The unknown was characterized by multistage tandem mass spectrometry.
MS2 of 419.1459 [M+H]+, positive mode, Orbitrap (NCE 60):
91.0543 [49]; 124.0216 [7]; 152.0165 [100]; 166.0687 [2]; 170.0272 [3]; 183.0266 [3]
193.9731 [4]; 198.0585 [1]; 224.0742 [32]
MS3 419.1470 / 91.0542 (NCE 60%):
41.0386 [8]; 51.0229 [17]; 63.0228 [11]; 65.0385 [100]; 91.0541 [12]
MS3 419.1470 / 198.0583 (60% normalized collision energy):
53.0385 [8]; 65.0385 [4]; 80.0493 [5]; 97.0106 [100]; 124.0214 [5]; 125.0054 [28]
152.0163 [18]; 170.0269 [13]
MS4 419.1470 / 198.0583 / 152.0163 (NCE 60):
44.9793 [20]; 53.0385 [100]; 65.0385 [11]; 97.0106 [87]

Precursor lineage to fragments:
C21H27N2O3S2+, minus C14H20N2O3S2 gives C7H7+
C21H27N2O3S2+, minus C12H15NOS gives C9H12NO2S+, minus C2H6O gives C7H6NOS+
{"formula": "C21H26N2O3S2", "name": "ethyl 2-(benzylcarbamothioylamino)-5-ethyl-5-methyl-4,7-dihydrothieno[2,3-c]pyran-3-carboxylate", "smiles": "CCOC(=O)c1c(NC(=S)NCc2ccccc2)sc2c1CC(C)(CC)OC2"}
